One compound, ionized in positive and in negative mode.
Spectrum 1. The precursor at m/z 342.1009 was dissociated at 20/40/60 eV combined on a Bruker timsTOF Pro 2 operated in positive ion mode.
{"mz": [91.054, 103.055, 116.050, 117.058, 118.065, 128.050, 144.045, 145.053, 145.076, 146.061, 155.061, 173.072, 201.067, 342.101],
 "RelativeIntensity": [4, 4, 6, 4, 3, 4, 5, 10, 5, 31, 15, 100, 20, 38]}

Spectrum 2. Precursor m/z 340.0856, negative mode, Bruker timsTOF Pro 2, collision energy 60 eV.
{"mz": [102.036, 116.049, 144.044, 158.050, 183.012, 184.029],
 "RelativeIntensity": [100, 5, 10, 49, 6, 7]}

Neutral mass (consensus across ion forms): 341.0936 from 342.1009 as [M+H]+; 341.0929 from 340.0856 as [M-H]-
FORMULA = C18H16ClN3O2
FRAGMENTS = from the [M-H]- precursor, 144.044 C9H6NO-, 116.049 C8H6N-, 102.036 C7H4N-
SMILES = Cc1ccc(NC(=O)Cc2nn(C)c(=O)c3ccccc23)cc1Cl
